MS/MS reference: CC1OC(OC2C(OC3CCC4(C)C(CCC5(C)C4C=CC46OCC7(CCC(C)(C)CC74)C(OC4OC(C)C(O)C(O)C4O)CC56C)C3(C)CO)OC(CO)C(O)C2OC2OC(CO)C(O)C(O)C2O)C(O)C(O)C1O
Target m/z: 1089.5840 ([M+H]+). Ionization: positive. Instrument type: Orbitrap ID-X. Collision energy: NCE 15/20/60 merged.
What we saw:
71.0489 0.29
75.0438 0.14
83.0489 0.17
85.0281 0.49
111.0438 0.12
129.0544 0.62
145.0494 0.11
147.0651 0.56
239.0913 0.14
257.1013 0.15
273.0972 0.28
293.1235 0.56
309.1183 0.78
419.3319 0.19
437.3419 1.00
455.3523 0.47
